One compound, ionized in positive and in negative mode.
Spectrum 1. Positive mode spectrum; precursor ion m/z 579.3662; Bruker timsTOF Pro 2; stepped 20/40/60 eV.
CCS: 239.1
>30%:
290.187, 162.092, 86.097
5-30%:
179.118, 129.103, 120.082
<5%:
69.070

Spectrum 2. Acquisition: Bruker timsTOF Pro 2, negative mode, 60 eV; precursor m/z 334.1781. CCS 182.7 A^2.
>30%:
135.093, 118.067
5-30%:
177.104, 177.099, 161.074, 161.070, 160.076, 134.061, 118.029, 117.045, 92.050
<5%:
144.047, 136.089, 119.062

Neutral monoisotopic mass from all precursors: 289.1795 from 579.3662 as [2M+H]+, 289.1799 from 334.1781 as [M+HCOO]-.
1. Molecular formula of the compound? C16H23N3O2
2. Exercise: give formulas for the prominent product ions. from the [M+HCOO]- precursor, 177.104 C10H13N2O-; 160.076 C10H10NO-; 135.093 C8H11N2-; 118.067 C8H8N-; 92.050 C6H6N-
3. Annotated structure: CC(=O)Nc1cccc(C(C)NC(=O)NCC2CCC2)c1
